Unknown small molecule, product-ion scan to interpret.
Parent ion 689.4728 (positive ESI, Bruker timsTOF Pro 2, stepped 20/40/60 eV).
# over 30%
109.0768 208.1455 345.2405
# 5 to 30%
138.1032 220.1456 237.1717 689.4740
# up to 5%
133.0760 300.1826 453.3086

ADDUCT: [2M+H]+
FORMULA: C18H28N6O
SMILES: CCN1C(=O)CCC(CNCc2c(C)n[nH]c2C)C1c1cnn(C)c1
